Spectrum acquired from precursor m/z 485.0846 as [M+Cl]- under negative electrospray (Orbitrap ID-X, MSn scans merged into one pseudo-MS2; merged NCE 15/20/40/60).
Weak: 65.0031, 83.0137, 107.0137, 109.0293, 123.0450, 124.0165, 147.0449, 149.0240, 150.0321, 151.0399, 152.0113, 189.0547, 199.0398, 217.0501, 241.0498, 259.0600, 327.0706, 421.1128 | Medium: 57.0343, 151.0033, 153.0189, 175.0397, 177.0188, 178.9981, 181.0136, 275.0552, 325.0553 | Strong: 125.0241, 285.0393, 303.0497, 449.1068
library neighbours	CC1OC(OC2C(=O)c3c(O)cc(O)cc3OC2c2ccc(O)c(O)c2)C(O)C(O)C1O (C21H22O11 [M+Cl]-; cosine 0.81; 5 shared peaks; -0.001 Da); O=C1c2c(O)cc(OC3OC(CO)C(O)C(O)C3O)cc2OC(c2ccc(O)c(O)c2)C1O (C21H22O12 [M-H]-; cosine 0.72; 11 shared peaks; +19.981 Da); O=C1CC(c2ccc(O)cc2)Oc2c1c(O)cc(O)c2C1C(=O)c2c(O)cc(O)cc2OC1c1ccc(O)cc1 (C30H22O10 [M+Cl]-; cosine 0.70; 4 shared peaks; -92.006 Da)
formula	C21H22O11
fragments	449.1068 C21H21O11-, 151.0033 C7H3O4-, 125.0241 C6H5O3-
rdbe	11
groups	ketone, phenol, alcohol, glycoside, benzene ring
smiles	CC1OC(Oc2cc(O)c3c(c2)OC(c2ccc(O)c(O)c2)C(O)C3=O)C(O)C(O)C1O
name	Taxifolin 7-O-rhamnoside
reported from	Hypericum japonicum
